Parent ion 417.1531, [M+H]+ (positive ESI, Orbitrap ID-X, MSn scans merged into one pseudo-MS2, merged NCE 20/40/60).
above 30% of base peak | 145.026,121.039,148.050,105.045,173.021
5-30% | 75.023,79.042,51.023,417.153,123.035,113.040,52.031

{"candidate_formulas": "C17H33ClO5S2 (+0.1 ppm), C21H19F3N4O2 (-0.4 ppm), C17H31Cl2FN2O2S (-2.2 ppm); 87 CHNOPSFCl formulas within 5 ppm", "formula": "C21H19F3N4O2", "fragments": "173.021 C8H4F3O+; 148.050 C7H6N3O+; 145.026 C7H4F3+; 75.023 C6H3+", "groups": "amide; benzene ring; pyridine; trifluoromethyl", "smiles": "O=C(NC1(c2nc(-c3ccncc3)no2)CCCCC1)c1ccc(C(F)(F)F)cc1"}
